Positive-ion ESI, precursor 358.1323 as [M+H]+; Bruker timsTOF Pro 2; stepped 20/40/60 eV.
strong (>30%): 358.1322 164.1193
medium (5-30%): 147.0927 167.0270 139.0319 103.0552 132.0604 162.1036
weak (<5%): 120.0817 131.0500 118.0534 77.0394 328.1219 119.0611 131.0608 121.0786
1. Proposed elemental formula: C19H20ClN3O2
2. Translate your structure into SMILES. O=C(C1COc2ccc(Cl)cc2C1)N1CCC(c2ccncn2)CC1
3. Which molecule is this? 4-[1-(6-chloro-3,4-dihydro-2H-1-benzopyran-3-carbonyl)piperidin-4-yl]pyrimidine
